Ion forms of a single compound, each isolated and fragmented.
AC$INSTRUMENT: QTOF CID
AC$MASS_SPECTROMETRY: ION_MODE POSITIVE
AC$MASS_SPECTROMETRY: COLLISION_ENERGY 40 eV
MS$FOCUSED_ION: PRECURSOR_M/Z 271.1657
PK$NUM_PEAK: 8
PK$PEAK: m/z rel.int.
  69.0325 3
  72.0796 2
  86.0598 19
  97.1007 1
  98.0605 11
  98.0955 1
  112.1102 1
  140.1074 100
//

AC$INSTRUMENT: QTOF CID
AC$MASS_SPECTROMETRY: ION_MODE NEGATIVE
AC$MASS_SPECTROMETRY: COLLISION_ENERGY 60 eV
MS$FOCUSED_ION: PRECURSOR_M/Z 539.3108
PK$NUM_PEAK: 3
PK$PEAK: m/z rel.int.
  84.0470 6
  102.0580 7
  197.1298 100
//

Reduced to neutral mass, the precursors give 270.1584 from 271.1657 as [M+H]+, 270.1590 from 539.3108 as [2M-H]-.
Which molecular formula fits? C13H22N2O4. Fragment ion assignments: from the [M+H]+ precursor, 140.1074 C8H14NO+, 98.0605 C5H8NO+, 86.0598 C4H8NO+. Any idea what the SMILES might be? C(CN(C)C(=O)C(C(C)C)N1CCCC1=O)C(=O)O.
